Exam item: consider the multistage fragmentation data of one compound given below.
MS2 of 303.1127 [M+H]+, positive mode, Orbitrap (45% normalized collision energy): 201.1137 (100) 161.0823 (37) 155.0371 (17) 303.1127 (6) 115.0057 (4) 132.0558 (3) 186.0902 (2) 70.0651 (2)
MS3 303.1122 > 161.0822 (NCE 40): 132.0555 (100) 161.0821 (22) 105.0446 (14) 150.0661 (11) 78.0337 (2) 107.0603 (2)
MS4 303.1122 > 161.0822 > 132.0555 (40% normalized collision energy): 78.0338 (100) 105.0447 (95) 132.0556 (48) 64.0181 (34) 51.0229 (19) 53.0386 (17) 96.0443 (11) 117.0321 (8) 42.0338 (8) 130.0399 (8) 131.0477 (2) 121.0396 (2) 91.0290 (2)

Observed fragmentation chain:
C14H16ClN6+ -(C6H7ClN2)-> C8H9N4+ -(CH3N)-> C7H6N3+
1. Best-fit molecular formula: C14H15ClN6
2. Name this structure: 4-chloro-1-[(1-{7-methyl-7H-pyrrolo[2,3-d]pyrimidin-4-yl}azetidin-3-yl)methyl]-1H-pyrazole
3. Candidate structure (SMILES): Cn1ccc2c(N3CC(Cn4cc(Cl)cn4)C3)ncnc21
